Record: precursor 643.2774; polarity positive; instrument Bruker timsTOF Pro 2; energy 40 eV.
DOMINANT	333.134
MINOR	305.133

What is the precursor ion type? [2M+Na]+. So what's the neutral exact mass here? 310.1430. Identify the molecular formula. C17H18N4O2. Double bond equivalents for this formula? 11.
